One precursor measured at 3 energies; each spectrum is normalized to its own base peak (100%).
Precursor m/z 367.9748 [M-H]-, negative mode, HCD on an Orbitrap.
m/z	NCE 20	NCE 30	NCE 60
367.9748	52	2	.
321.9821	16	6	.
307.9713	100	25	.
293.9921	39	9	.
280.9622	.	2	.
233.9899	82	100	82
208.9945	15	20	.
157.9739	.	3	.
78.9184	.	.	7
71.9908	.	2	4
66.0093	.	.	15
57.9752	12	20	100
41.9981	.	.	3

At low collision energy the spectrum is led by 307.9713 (C12H7ClN3OS2-); at high energy, 57.9752 (CNS-) takes over.
Identify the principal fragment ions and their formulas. 307.9713 C12H7ClN3OS2-, 293.9921 C12H9ClN3S2-, 208.9945 C9H6ClN2S-, 57.9752 CNS-
What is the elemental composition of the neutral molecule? C14H12ClN3OS3
Report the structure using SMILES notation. O=C(CSC1=NCCS1)Nc1nc(-c2ccc(Cl)cc2)cs1
What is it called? N-[4-(4-chlorophenyl)-1,3-thiazol-2-yl]-2-(4,5-dihydro-1,3-thiazol-2-ylsulfanyl)acetamide
